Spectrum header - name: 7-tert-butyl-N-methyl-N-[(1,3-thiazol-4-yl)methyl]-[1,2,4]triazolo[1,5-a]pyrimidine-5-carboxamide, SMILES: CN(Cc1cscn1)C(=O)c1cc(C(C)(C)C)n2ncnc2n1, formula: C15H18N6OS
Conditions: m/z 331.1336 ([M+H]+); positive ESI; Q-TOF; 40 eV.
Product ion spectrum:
70.9954 17
98.0069 100
220.0282 10
222.0249 2
234.1353 7
CCS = 178.8
